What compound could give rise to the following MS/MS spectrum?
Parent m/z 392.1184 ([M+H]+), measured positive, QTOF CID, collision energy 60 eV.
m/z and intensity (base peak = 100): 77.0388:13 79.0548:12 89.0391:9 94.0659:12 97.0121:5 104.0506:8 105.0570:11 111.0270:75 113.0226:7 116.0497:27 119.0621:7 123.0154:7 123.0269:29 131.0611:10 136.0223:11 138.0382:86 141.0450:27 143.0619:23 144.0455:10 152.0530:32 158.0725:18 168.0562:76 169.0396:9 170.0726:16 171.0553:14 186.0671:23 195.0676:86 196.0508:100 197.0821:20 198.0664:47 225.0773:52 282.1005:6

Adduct [M+H]+ -> M = 392.1184 - 1.0073 = 391.1111 Da
Exam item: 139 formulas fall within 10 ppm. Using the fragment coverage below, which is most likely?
C17H18FN5O3S -0.8 ppm, 100%
C18H22N3O3PS -2.1 ppm, 100%
C20H17N5O2S +2.1 ppm, 100%
Tie-break: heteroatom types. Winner C20H17N5O2S (+2.1 ppm, RDBE 15); runner-up C17H18FN5O3S needs more element kinds.
How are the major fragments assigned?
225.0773 C12H9N4O+, loss of C8H9NOS
196.0508 C11H6N3O+, loss of C9H12N2OS
195.0676 C11H7N4+, loss of C9H11NO2S
138.0382 C7H8NS+, loss of C13H10N4O2
111.0270 C6H7S+, loss of C14H11N5O2
Here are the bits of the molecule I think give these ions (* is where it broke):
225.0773 *Cn1cnc2c(cnn2-c2ccccc2)c1=O
138.0382 *N1CCc2sccc2C1
Formula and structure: C20H17N5O2S; O=C(Cn1cnc2c(cnn2-c2ccccc2)c1=O)N1CCc2sccc2C1
